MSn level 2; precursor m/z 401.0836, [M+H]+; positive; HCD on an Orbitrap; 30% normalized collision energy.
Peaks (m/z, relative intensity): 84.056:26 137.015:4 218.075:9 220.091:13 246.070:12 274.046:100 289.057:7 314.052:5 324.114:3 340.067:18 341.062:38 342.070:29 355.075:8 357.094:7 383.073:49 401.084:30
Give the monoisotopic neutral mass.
400.0761
Identify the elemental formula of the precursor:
C19H18ClN4O2S+
Fragment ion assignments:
383.073 C19H16ClN4OS+, 341.062 C17H14ClN4S+, 340.067 C18H15ClN3S+, 274.046 C15H13ClNS+, 246.070 C12H12N3OS+, 220.091 C11H14N3S+, 218.075 C11H12N3S+, 84.056 C3H6N3+
Label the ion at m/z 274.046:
C15H13ClNS+
In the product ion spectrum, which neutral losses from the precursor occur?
H2O (water) to 383.073, C2H4O2 (acetic acid) to 341.062
What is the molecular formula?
C19H17ClN4O2S
Q: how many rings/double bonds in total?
13
What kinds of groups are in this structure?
carboxylic acid, benzene ring, thiophene, aryl chloride
Enter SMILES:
Cc1sc2c(c1C)C(c1ccc(Cl)cc1)=NC(CC(=O)O)c1nnc(C)n1-2
